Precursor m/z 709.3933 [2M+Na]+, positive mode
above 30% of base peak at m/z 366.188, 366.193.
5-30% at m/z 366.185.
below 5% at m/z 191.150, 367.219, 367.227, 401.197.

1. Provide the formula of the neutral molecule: C18H25N5O2
2. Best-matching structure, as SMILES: [nH]1cc(CN2CCCC(O)(CC(=O)N(C)C)C2)c(-c2cccnc2)n1
3. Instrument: Bruker timsTOF Pro 2
4. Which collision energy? 20 eV
5. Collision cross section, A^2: 257.0
